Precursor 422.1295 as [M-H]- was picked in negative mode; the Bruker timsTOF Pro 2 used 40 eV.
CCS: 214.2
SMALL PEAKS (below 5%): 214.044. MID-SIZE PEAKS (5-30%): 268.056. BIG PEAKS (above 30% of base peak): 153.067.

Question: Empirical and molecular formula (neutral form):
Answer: C21H21N5O3S
Question: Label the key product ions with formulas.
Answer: 268.056 C14H10N3OS-, 153.067 C7H9N2O2-
Question: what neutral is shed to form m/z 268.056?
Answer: C7H10N2O2
Question: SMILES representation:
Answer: O=C(CCN1C(=O)NC2(CCCC2)C1=O)Nc1ccc(-c2cn3ccsc3n2)cc1
